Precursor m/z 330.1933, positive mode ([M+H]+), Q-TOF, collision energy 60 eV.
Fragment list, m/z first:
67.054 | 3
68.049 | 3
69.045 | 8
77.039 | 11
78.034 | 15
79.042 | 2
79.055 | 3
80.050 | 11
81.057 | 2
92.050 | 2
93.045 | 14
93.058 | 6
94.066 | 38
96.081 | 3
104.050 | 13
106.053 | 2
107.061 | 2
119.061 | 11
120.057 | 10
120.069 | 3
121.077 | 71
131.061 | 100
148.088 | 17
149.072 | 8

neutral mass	329.1852
precursor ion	C17H24N5O2+
fragments	131.061 C8H7N2+; 121.077 C7H9N2+; 94.066 C6H8N+
formula	C17H23N5O2
rdbe	9
groups	amide, alcohol, pyridine, imidazole
smiles	CCNc1cccnc1C(=O)NC1CC(Cn2ccnc2)CC1O
